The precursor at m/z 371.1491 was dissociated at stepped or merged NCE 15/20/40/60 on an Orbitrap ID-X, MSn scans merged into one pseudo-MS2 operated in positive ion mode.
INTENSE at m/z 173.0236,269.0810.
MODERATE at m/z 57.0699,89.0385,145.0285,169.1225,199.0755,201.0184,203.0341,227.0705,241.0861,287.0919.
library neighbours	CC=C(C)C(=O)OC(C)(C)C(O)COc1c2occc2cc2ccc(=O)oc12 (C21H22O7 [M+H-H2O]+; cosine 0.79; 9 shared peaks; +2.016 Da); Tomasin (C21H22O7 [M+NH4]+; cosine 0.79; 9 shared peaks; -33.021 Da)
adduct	[M+H-H2O]+
formula	C21H24O7
fragments	269.0810 C16H13O4+; 241.0861 C15H13O3+; 173.0236 C10H5O3+
diagnostic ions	57.0699 = butyl cation
name	Heraclenol 2'-O-isovalerate
smiles	CC(C)CC(=O)OC(COc1c2occc2cc2ccc(=O)oc12)C(C)(C)O
